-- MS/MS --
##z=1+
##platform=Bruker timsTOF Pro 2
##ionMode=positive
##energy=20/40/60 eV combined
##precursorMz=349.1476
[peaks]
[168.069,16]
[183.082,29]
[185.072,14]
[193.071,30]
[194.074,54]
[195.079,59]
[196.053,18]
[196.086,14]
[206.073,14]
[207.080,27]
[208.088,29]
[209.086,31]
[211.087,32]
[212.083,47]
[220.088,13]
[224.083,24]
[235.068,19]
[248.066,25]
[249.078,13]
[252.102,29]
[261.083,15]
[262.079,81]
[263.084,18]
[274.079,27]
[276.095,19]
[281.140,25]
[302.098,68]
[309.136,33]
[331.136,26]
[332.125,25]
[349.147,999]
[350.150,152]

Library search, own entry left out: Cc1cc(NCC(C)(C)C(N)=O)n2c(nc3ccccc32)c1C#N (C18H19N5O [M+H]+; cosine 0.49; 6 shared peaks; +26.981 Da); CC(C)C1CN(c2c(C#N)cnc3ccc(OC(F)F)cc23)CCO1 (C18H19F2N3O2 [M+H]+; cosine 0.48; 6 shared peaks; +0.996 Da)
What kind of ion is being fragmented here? [M+H]+
Which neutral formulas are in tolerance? C18H22FN2O2P (+0.1 ppm), C17H18F2N4O2 (+1.6 ppm), C10H15F3N10O (+6.0 ppm), C17H23F3O2S (+9.3 ppm); 74 CHNOPSFCl formulas within 10 ppm
Which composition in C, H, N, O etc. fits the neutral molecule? C17H18F2N4O2
Precursor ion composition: C17H19F2N4O2+
Which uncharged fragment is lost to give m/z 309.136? F2H2
Structure, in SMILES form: N#Cc1cnc2ccc(OC(F)F)cc2c1N1CCN(CCO)CC1
